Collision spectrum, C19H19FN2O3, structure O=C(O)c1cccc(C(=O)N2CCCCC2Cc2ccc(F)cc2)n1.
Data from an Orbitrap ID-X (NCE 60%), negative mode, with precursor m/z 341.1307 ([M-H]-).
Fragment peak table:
Mz = 41.998, height = 29 / Mz = 93.034, height = 36 / Mz = 109.045, height = 14 / Mz = 162.035, height = 100 / Mz = 184.056, height = 84 / Mz = 188.051, height = 34 / Mz = 198.092, height = 20 / Mz = 216.082, height = 39
